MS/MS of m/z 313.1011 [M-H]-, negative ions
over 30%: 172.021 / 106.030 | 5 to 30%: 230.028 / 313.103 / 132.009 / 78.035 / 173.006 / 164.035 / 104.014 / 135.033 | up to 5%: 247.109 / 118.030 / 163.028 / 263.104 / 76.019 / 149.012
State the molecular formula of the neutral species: C14H16F2N2O4. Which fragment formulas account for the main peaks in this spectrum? 230.028 C9H6F2NO4-; 172.021 C7H4F2NO2-; 132.009 C7H2NO2-; 106.030 C6H4NO-; 78.035 C5H4N-. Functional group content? amide; secondary amine; benzene ring; piperidine. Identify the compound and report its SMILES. O=C(COC1CCNCC1)Nc1ccc2c(c1)OC(F)(F)O2. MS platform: Bruker timsTOF Pro 2. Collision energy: 40 eV. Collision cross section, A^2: 172.9.
